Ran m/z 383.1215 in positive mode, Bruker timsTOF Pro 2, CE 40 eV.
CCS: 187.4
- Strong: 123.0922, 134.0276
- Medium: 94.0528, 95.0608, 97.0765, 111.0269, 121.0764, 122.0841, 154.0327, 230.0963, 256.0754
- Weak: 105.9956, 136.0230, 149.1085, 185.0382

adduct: [M+H]+
formula: C16H22N4O3S2
smiles: CCn1cc(C2CS(=O)(=O)CCN2C(=O)NCCc2ccsc2)cn1
